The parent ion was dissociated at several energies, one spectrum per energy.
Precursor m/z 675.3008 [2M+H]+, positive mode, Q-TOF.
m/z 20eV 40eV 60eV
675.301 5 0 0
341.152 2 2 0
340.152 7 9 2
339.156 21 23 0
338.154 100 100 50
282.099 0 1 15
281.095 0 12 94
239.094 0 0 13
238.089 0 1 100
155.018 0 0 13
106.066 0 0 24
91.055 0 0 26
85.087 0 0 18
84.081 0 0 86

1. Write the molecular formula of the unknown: C16H23N3O3S
2. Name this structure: 1-{[3-(piperidine-1-sulfonyl)phenyl]methyl}-3-(prop-2-en-1-yl)urea
3. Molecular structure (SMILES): C=CCNC(=O)NCc1cccc(S(=O)(=O)N2CCCCC2)c1
